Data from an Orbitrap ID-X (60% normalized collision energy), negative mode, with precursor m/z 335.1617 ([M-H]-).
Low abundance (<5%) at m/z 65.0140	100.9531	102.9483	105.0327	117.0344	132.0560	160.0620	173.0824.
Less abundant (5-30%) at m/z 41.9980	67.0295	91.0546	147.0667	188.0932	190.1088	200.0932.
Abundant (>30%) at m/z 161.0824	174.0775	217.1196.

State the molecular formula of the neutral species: C18H20N6O. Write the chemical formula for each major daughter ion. 217.1196 C10H13N6-; 190.1088 C9H12N5-; 174.0775 C8H8N5-; 161.0824 C8H9N4-; 41.9980 CNO-. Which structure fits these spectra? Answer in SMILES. Cc1nc(NCCNC(=O)Cc2ccccc2)cc(-n2cccn2)n1.
